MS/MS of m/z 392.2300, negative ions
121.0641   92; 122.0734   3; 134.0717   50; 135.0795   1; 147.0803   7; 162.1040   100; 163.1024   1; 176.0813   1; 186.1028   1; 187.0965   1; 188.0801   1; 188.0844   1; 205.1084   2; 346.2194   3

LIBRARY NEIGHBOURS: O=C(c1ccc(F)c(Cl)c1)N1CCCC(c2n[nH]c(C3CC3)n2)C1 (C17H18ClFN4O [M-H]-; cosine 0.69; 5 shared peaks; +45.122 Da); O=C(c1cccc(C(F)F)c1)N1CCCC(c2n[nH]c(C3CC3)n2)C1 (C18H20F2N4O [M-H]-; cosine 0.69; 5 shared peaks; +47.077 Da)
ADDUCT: [M+HCOO]-
NEUTRAL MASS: 347.2321
FORMULA: C18H29N5O2
FRAGMENTS: 162.1040 C9H12N3-, 134.0717 C7H8N3-, 122.0734 C6H8N3-, 121.0641 C8H9O-
SMILES: CC(C)(CN1CCOCC1)NC(=O)C1CCc2nnc(C3CC3)n2C1
INSTRUMENT: Bruker timsTOF Pro 2
COLLISION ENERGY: 60 eV
CCS: 196.7
